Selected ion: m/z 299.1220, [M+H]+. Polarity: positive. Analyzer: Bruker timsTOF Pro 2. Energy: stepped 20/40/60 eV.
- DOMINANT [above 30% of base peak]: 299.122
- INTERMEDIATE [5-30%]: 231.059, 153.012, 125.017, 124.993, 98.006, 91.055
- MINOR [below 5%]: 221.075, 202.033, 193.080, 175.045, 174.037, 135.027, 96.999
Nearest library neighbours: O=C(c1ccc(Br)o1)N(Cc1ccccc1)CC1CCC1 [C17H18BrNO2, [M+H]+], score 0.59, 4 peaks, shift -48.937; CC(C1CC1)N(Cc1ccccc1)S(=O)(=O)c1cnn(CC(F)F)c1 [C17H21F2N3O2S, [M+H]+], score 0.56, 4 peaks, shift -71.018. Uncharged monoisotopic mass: 298.1140. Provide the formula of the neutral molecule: C17H18N2OS. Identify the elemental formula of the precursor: C17H19N2OS+. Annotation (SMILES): C1(C2CN(C(=O)c3cnc(Cc4ccccc4)s3)C2)CC1.
